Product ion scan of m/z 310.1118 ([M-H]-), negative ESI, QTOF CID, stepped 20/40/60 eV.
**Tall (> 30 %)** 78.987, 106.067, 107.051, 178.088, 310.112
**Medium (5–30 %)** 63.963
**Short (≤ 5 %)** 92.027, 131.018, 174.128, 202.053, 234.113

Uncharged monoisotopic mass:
311.1191
Report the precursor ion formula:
C15H20NO4S-
If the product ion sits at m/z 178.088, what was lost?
C5H8O2S
What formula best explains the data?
C15H21NO4S
Ring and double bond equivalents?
6
Propose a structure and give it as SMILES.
Cc1cccc(OC(C)C(=O)NC2(C)CCS(=O)(=O)C2)c1
